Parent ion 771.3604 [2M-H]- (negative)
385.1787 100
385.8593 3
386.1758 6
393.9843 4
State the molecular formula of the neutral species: C21H26N2O5. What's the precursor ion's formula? C42H51N4O10-. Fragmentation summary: 385.1787 C21H25N2O5-. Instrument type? Bruker timsTOF Pro 2. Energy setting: 20 eV. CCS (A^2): 253.8.
